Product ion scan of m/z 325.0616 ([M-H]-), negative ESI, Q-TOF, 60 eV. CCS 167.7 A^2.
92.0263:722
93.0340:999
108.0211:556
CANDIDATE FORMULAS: C12H11F5N2O3 (-0.3 ppm), C12H14N4O5S (+1.2 ppm), C10H17ClFN4O3P (-6.8 ppm); 92 CHNOPSFCl formulas within 10 ppm
FORMULA: C12H14N4O5S
FRAGMENTS: 93.0340 C6H5O-
SMILES: O=C(O)c1cc(S(=O)(=O)NCCCn2cncn2)ccc1O
